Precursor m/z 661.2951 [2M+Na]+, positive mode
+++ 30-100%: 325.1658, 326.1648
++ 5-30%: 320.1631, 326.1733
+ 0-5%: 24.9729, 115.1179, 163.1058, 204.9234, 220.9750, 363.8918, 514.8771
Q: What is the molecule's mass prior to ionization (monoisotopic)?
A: 319.1532
Q: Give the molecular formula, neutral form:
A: C16H21N3O4
Q: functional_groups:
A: amide; furan; pyrazole
Q: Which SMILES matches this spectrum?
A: CCn1cc(OC2COCC2NC(=O)c2cc(C)c(C)o2)cn1
Q: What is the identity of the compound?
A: N-[(3S,4S)-4-[(1-ethyl-1H-pyrazol-4-yl)oxy]oxolan-3-yl]-4,5-dimethylfuran-2-carboxamide
Q: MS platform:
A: Bruker timsTOF Pro 2
Q: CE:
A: 40 eV
Q: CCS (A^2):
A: 247.8
